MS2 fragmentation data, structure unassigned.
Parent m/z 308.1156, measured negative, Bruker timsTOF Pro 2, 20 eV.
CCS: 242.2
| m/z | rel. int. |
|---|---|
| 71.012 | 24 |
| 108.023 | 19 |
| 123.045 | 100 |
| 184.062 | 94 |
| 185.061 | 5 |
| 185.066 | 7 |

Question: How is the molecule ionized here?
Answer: [M-H]-
Question: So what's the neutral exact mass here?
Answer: 309.1212
Question: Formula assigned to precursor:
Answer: C15H18NO6-
Question: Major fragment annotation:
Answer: 184.062 C8H10NO4-, 123.045 C7H7O2-, 108.023 C6H4O2-, 71.012 C3H3O2-
Question: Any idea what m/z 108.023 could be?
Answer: C6H4O2-
Question: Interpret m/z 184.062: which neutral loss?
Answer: C7H8O2
Question: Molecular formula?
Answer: C15H19NO6
Question: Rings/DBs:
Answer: 7
Question: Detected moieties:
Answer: carboxylic acid, amide, methoxy, benzene ring, morpholine
Question: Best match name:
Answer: 4-[3-(2-methoxyphenoxy)propanoyl]morpholine-3-carboxylic acid
Question: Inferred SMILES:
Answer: COc1ccccc1OCCC(=O)N1CCOCC1C(=O)O
